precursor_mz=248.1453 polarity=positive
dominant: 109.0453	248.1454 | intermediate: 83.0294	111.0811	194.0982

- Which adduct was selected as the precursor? [M+H-NH3]+
- What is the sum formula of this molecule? C15H21FN2O
- Can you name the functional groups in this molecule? amide, primary amine, benzene ring, aryl fluoride
- SMILES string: NCCCC(=O)N(Cc1ccccc1F)C1CCC1
- Structure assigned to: 4-amino-N-cyclobutyl-N-[(2-fluorophenyl)methyl]butanamide
- Instrument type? Bruker timsTOF Pro 2
- Energy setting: 20/40/60 eV combined
- Collision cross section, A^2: 151.4
